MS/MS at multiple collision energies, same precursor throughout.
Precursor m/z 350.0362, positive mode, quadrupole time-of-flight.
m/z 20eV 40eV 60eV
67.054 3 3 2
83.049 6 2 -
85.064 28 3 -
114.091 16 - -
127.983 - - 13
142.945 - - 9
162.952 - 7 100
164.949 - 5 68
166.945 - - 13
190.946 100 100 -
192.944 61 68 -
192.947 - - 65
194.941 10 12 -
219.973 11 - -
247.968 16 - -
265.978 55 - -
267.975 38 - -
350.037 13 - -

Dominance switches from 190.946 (C7H2Cl2FO+) to 162.952 (C6H2Cl2F+) across the collision energy range.
Precursor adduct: [M+H]+. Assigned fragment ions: 265.978 C9H7Cl2FNO3+, 247.968 C9H5Cl2FNO2+, 219.973 C8H5Cl2FNO+, 190.946 C7H2Cl2FO+, 162.952 C6H2Cl2F+, 127.983 C6H2ClF+, 114.091 C6H12NO+, 85.064 C5H9O+. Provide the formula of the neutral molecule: C14H14Cl2FNO4. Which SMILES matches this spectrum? O=C(O)CN(C(=O)c1cc(F)c(Cl)cc1Cl)C1CCOCC1.
